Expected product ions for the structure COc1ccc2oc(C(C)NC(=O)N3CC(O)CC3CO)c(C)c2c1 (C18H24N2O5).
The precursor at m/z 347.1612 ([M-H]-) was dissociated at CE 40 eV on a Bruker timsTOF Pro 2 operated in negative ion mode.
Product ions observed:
m/e          I(rel) %     Ion
--------------------------------------
80.050       7            C5H6N-
84.046       7            C4H6NO-
86.025       11           C3H4NO2-
86.061       2            C4H8NO-
96.046       6            C5H6NO-
98.061       29           C5H8NO-
114.056      65           C5H8NO2-
116.072      100          C5H10NO2-
133.066      3            C9H9O-
146.036      5            C9H6O2-
148.052      4            C9H8O2-
161.060      3            C10H9O2-
172.052      6            C11H8O2-
188.072      3            C11H10NO2-
189.080      15           C11H11NO2-
215.059      72
